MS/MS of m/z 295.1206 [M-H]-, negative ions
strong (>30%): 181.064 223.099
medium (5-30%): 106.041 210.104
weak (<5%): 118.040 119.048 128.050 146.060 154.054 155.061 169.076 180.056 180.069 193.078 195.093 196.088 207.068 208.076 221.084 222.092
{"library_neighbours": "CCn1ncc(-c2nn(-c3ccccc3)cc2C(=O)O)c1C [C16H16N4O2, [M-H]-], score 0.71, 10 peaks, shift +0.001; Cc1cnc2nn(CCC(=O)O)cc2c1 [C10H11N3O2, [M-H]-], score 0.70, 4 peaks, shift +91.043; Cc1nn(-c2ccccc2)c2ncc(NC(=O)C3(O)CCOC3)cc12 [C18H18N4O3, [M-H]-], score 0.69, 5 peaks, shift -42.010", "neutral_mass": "296.1273", "formula": "C16H16N4O2", "fragments": "223.099 C13H11N4-; 154.054 C10H6N2-", "smiles": "CCn1cc(-c2nn(-c3ccccc3)cc2C(=O)O)c(C)n1", "instrument": "Bruker timsTOF Pro 2", "collision_energy": "40 eV", "ccs": "179.1"}
